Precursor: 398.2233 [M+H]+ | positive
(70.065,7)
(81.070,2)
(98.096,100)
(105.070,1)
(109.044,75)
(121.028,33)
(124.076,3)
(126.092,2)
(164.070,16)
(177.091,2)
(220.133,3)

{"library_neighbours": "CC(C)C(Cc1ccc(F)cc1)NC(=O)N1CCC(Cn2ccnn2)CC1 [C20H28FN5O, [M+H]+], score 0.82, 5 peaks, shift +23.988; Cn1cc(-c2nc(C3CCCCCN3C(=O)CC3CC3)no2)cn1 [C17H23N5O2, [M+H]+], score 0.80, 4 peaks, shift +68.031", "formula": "C23H28FN3O2", "smiles": "CC1(C(=O)NCc2ccc(F)cc2)CCCN(C(=O)NCCc2ccccc2)C1", "name": "N3-[(4-FLUOROPHENYL)METHYL]-3-METHYL-N1-(2-PHENYLETHYL)PIPERIDINE-1,3-DICARBOXAMIDE", "instrument": "Orbitrap ID-X", "collision_energy": "60% (normalized)"}
